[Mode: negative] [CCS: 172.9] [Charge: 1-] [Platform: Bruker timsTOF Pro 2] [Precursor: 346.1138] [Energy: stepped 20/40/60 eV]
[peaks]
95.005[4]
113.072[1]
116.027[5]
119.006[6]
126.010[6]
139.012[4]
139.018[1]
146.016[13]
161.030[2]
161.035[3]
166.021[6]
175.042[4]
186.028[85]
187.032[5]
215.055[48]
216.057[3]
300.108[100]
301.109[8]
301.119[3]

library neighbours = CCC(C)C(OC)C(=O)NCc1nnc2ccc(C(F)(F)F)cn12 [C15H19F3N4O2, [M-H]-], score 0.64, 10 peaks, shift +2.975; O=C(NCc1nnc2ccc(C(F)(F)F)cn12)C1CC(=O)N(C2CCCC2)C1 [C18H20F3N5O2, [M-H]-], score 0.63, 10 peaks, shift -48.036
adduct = [M+HCOO]-
neutral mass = 301.1150
formula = C12H14F3N5O
neutral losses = CH2O2 (formic acid from the adduct) to 300.108
groups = urea, pyridine, trifluoromethyl
smiles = C(NC(=O)NC(C)C)c1nnc2ccc(C(F)(F)F)cn12
